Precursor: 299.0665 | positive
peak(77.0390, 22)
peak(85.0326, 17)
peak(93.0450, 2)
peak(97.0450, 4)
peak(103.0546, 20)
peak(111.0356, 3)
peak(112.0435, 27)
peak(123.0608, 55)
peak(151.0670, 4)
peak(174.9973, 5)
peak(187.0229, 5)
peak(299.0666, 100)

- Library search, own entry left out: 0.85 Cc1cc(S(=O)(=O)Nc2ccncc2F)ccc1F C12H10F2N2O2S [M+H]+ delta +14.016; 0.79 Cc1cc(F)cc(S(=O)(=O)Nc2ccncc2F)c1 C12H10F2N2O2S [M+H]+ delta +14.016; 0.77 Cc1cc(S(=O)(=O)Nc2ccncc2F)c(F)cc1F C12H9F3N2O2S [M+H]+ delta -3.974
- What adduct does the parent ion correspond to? [M+H]+
- Which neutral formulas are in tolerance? C13H12F2N2O2S (+1.6 ppm), C7H15ClN6O3S (-7.6 ppm), C11H11F5N2S (+9.8 ppm); 61 CHNOPSFCl formulas within 10 ppm
- Based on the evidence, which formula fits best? C13H12F2N2O2S
- Functional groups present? sulfonamide; benzene ring; pyridine; aryl fluoride
- Best-matching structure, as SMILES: Cc1cc(S(=O)(=O)Nc2ccncc2F)cc(C)c1F
- MS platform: Bruker timsTOF Pro 2
- Energy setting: 20/40/60 eV combined
- Collision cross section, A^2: 168.4
